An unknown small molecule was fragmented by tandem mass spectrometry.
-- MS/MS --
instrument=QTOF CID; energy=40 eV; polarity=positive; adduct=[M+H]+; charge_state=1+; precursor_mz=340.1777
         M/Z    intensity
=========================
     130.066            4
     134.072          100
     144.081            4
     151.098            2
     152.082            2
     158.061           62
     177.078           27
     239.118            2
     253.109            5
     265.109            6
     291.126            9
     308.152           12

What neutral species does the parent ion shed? CH4O (methanol) to 308.152
Candidate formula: C18H21N5O2
Tentative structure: COCc1nc2n(n1)CC(NC(=O)c1c[nH]c3cc(C)ccc13)CC2
